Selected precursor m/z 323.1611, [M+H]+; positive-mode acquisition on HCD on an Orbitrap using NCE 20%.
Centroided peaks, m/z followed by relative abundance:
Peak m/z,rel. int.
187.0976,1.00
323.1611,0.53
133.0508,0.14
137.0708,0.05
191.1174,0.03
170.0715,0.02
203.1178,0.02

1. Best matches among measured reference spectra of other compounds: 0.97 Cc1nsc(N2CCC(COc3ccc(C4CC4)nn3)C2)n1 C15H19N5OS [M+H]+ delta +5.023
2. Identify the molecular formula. C17H18N6O
3. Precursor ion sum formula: C17H19N6O+
4. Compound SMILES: C1CC1c1ccc(OCC2CCN(c3nccnc3C#N)C2)nn1
